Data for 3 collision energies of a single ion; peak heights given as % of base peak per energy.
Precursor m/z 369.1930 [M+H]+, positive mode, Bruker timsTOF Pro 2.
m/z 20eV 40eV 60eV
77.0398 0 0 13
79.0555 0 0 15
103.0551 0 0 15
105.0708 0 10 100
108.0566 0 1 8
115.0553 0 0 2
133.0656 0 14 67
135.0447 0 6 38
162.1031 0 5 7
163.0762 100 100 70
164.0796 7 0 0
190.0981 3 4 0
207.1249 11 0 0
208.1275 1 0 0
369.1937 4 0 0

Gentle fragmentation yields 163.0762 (C10H11O2+) as the main ion, while stronger fragmentation makes 105.0708 (C8H9+) the main ion.
FORMULA	C20H24N4O3
SMILES	CC(C)(NC(=O)C1CCN(c2ncccn2)CC1)c1ccc2c(c1)OCO2
